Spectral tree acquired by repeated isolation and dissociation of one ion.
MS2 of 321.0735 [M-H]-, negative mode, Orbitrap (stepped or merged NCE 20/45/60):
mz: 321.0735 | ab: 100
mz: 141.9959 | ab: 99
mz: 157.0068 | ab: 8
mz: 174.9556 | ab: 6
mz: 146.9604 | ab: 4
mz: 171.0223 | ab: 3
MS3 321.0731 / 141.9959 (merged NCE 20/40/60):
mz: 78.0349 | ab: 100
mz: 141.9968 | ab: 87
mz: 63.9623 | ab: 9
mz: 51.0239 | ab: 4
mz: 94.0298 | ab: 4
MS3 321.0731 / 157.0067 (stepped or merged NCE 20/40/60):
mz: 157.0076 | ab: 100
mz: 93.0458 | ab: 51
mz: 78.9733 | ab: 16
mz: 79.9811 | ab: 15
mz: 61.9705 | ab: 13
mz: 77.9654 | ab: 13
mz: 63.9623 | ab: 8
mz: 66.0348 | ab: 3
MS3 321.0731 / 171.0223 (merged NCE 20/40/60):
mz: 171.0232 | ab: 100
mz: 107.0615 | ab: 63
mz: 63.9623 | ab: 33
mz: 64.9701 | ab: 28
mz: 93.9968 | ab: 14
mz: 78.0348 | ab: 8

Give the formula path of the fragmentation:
C15H17N2O2S2-, minus C10H13NS gives C5H4NO2S-
C15H17N2O2S2-, minus C10H12S gives C5H5N2O2S-
C15H17N2O2S2-, minus C9H10S gives C6H7N2O2S-
formula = C15H18N2O2S2
smiles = O=S(=O)(NCC1(c2ccsc2)CCCC1)c1cccnc1
